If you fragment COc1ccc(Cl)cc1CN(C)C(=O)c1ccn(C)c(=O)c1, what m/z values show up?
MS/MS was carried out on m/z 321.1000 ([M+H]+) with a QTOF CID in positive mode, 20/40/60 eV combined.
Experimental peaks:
picco 80.0497: 10
picco 89.0390: 10
picco 91.0547: 8
picco 109.0527: 75
picco 125.0159: 54
picco 127.0313: 7
picco 136.0396: 6
picco 155.0262: 60
picco 165.0670: 9
picco 321.1006: 100
CCS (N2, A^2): 169.5
